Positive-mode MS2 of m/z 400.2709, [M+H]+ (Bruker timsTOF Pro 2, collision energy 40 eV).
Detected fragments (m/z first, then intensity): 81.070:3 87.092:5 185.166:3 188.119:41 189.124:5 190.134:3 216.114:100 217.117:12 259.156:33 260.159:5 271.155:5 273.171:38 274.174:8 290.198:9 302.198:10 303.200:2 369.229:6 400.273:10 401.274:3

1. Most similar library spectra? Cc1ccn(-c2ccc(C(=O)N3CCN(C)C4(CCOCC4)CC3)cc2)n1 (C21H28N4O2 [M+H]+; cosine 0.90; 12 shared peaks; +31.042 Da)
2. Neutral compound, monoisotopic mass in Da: 399.2634
3. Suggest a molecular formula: C22H33N5O2
4. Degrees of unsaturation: 9
5. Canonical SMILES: Cc1nc2c(c(C)nn2C)c(C)c1CC(=O)N1CCN(C)C2(CCOCC2)CC1
